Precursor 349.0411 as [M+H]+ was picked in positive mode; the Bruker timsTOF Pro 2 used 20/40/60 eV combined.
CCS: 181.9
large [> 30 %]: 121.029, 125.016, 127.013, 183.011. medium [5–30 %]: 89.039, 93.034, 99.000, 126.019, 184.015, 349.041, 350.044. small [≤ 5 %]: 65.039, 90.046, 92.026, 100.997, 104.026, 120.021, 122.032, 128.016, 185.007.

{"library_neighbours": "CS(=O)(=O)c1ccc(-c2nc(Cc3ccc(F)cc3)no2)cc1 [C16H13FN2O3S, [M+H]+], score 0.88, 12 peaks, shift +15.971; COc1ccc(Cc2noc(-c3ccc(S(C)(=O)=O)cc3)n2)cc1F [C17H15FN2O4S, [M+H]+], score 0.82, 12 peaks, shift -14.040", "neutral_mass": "348.0335", "candidate_formulas": "C16H13ClN2O3S (+0.8 ppm), C10H8N10OS2 (+4.1 ppm), C9H18ClN2O6PS (+7.6 ppm); 134 CHNOPSFCl formulas within 10 ppm", "formula": "C16H13ClN2O3S", "smiles": "CS(=O)(=O)c1ccc(-c2nc(Cc3ccccc3Cl)no2)cc1"}
